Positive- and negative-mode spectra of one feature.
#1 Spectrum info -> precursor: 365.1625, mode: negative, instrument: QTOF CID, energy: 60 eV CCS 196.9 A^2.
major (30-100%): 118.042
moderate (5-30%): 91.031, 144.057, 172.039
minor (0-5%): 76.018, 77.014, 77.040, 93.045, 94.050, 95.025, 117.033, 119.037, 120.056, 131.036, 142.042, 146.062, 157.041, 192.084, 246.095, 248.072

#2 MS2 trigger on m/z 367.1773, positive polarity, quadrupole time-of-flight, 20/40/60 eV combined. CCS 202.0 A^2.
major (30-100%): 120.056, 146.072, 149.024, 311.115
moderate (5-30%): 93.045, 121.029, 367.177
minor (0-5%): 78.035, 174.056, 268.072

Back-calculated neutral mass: 366.1698 from 365.1625 as [M-H]-, 366.1700 from 367.1773 as [M+H]+.
Elemental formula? C20H22N4O3. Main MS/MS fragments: from the [M+H]+ precursor, 311.115 C16H15N4O3+, 149.024 C8H5O3+, 146.072 C8H8N3+, 121.029 C7H5O2+, 120.056 C6H6N3+. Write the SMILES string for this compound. CC(NC(=O)c1cccc(C(=O)OC(C)(C)C)c1)c1nnc2ccccn12.
